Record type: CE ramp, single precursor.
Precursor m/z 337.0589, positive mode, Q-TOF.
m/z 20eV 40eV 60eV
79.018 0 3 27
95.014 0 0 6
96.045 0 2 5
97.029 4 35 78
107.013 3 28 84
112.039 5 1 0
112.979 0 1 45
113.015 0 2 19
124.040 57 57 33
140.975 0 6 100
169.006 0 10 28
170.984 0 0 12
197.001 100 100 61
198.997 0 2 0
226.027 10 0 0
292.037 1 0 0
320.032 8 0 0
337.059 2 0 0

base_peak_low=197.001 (C9H6ClO3+); base_peak_high=140.975 (C6H2ClO2+)
Adduct: [M+H]+
Fragments: 226.027 C10H9ClNO3+; 197.001 C9H6ClO3+; 170.984 C7H4ClO3+; 169.006 C8H6ClO2+; 140.975 C6H2ClO2+; 124.040 C6H6NO2+; 113.015 C6H6Cl+; 112.979 C5H2ClO+
Formula: C15H13ClN2O5
Name: N-[(4-carbamoylfuran-2-yl)methyl]-8-chloro-2,3-dihydro-1,4-benzodioxine-6-carboxamide
Smiles: NC(=O)c1coc(CNC(=O)c2cc(Cl)c3c(c2)OCCO3)c1
